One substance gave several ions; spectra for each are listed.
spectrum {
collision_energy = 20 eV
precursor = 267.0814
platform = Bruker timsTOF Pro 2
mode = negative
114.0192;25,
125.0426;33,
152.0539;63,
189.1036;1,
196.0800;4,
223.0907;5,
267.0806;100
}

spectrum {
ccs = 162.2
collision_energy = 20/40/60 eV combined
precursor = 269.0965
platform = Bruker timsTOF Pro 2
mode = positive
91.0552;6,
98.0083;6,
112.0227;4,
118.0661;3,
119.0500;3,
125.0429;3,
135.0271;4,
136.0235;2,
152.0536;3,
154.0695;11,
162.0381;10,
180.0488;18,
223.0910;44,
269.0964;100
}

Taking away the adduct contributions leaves 268.0887 from 267.0814 as [M-H]-, 268.0892 from 269.0965 as [M+H]+.
Q: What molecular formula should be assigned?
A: C12H16N2O3S
Q: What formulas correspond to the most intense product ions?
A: from the [M-H]- precursor, 223.0907 C11H15N2OS-; 152.0539 C8H10NS-; 114.0192 C4H4NO3-
Q: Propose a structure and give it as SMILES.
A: CC(NC(=O)c1scnc1C1CCCC1)C(=O)O
